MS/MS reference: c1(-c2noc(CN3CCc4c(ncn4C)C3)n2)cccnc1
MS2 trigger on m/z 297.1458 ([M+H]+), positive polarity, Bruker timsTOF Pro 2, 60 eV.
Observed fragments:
+++ (above 30% of base peak):
109.077 [C6H9N2+]
++ (5-30%):
94.053 [C5H6N2+]; 132.056 [C7H6N3+]
+ (below 5%):
121.077 [C7H9N2+]; 78.034 [C5H4N+]; 120.056 [C6H6N3+]; 150.103 [C8H12N3+]; 123.092 [C7H11N2+]; 105.045 [C6H5N2+]
